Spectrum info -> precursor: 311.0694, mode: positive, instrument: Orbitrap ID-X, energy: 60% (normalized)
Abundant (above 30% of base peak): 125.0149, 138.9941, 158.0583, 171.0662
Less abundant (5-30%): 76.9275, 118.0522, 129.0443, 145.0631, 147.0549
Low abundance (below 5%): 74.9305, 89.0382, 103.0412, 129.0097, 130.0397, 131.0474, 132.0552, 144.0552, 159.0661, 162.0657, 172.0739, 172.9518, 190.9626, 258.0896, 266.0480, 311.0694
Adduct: [M+H]+
Candidate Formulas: C16H11ClN4O (0.0 ppm), C15H11N4O2P (+0.5 ppm), C16H10F4O2 (+1.4 ppm); 39 CHNOPSFCl formulas within 5 ppm
Formula: C16H11ClN4O
Precursor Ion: C16H12ClN4O+
Diagnostic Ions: 125.0149 = chlorobenzyl
Rdbe: 13
Name: 1-(4-chlorophenyl)-2-(4H-[1,2,4]triazolo[1,5-a]benzimidazol-4-yl)ethanone
Smiles: n1cnc2n(CC(=O)c3ccc(Cl)cc3)c3ccccc3n12
